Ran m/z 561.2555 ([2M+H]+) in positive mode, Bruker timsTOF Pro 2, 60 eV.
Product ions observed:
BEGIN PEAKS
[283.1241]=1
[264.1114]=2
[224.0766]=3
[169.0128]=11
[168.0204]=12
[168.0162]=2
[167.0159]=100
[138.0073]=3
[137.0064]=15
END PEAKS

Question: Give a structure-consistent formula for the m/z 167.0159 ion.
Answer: C8H7O2S+
Question: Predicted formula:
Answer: C14H20N2O2S
Question: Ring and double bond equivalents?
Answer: 6
Question: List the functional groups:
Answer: amide; secondary amine; piperazine; thiophene
Question: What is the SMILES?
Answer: CC1CN(C(=O)c2cc3c(s2)CCOC3)CC(C)N1
Question: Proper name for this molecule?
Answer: 3,5-dimethyl-1-{4H,6H,7H-thieno[3,2-c]pyran-2-carbonyl}piperazine
